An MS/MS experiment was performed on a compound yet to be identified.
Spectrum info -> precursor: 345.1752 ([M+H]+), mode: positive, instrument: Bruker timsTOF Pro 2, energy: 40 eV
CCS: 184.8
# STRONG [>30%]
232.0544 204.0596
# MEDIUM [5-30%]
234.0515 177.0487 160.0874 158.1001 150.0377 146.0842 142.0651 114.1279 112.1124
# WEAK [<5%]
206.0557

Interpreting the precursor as [M+H]+ gives M = 345.1752 - 1.0073, i.e. 344.1679 Da.
There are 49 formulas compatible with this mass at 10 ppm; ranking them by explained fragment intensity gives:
C18H24N4OS +2.4 ppm, 96%
C10H20N10O4 +3.0 ppm, 91%
C17H26ClFN2O2 +3.6 ppm, 80%
C12H23F3N4O4 +2.3 ppm, 78%
Flag: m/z 158.1001 has no C10H20N10O4-derived formula; C18H24N4OS gives C8H16NS+.
The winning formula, C18H24N4OS, shows a +2.4 ppm deviation and RDBE 9.
Fragment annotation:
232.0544 C11H10N3OS+, loss of C7H15N
204.0596 C10H10N3S+, loss of C8H15NO
160.0874 C9H10N3+, loss of C9H15NOS
158.1001 C8H16NS+, loss of C10H9N3O
150.0377 C8H8NS+, loss of C10H17N3O
114.1279 C7H16N+, loss of C11H9N3OS
112.1124 C7H14N+, loss of C11H11N3OS
Solution: 1-(3,5-dimethylpiperidin-1-yl)-2-{[4-(2-methylphenyl)-4H-1,2,4-triazol-3-yl]sulfanyl}ethan-1-one (C18H24N4OS), SMILES Cc1ccccc1-n1cnnc1SCC(=O)N1CC(C)CC(C)C1.
